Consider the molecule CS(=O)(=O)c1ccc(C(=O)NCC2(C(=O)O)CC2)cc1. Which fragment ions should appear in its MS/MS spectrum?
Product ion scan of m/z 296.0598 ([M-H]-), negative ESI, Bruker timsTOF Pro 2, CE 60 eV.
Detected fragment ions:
abundant [over 30%]:
76.032 [C6H4-]	78.986 [CH3O2S-]	139.994 [C6H4O2S-]
less abundant [5 to 30%]:
63.963 [O2S-]	145.029	155.018 [C7H7O2S-]
low abundance [up to 5%]:
92.026	102.036 [C7H4N-]
Ion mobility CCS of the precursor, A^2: 173.8
